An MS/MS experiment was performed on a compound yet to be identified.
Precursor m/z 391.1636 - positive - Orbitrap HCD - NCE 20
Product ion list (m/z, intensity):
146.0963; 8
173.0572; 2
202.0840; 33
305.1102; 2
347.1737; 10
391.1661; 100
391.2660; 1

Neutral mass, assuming [M+H]+: 391.1636 - 1.0073 = 390.1563 Da.
5 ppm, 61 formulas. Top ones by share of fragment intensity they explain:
C16H19FN8O3 -0.2 ppm, 100%
C18H22F4N2O3 -0.9 ppm, 97%
C21H21F3N2O2 +2.1 ppm, 100%
C19H18N8O2 +2.7 ppm, 97%
Explained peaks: C21H21F3N2O2 ties C16H19FN8O3. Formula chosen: C21H21F3N2O2 (+2.1 ppm, RDBE 11).
Annotated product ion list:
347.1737 C20H22F3N2+, loss of carbon dioxide (CO2)
202.0840 C10H11F3N+, loss of C11H11NO2
146.0963 C10H12N+, loss of C11H10F3NO2
Verdict: O=C1Nc2ccccc2C2(CCN(CCc3ccc(C(F)(F)F)cc3)CC2)O1 (formula C21H21F3N2O2).
Name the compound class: Organoheterocyclic compounds > Benzoxazines
